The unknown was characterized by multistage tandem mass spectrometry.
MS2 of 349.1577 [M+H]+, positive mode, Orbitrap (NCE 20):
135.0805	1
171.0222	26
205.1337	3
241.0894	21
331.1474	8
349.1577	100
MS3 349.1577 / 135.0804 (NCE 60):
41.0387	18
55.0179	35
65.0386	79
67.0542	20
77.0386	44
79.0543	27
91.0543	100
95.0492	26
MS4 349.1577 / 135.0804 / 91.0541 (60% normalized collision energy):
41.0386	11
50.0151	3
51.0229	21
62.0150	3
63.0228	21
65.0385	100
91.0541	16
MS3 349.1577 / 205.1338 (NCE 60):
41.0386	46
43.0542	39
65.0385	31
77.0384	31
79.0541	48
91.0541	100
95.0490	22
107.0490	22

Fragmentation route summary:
C18H25N2O3S+, minus C9H14N2O2S gives C9H11O+, minus C2H4O gives C7H7+
From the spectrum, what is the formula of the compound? C18H24N2O3S
Please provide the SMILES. CCCOc1ccc(S(=O)(=O)NCc2ccccn2)cc1C(C)C
Compound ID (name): 3-isopropyl-4-propoxy-N-(2-pyridinylmethyl)benzenesulfonamide
